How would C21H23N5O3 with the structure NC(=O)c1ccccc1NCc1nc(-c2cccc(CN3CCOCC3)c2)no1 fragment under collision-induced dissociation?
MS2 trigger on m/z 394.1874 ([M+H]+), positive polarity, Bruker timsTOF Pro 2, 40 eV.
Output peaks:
m/e;I;ion
77.038;2;C6H5+
105.033;2;C7H5O+
116.050;9;C8H6N+
118.053;2;C7H6N2+
118.065;3;C8H8N+
131.060;6;C8H7N2+
132.045;100;C8H6NO+
134.058;3;
145.040;3;C8H5N2O+
146.047;2;
147.055;4;C8H7N2O+
149.071;6;C8H9N2O+
205.134;6;
250.097;2;C15H12N3O+
261.089;2;
262.098;51;C16H12N3O+
264.109;3;
290.092;6;C17H12N3O2+
Ion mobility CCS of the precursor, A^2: 187.1
